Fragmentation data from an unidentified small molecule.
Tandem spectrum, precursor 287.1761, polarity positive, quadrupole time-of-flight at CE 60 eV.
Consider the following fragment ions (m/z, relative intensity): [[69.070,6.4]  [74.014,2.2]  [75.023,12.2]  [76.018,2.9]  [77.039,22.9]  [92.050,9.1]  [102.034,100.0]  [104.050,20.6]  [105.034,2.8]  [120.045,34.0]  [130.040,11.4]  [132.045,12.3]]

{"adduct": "[M+H]+", "neutral_mass": "286.1681", "precursor_ion": "C17H23N2O2+", "diagnostic_ions": "77.039 = phenyl", "formula": "C17H22N2O2", "rdbe": "8", "groups": "amide; nitrile; benzene ring; long alkyl chain", "smiles": "N#Cc1ccccc1OCC(=O)NC1CCCCCCC1"}
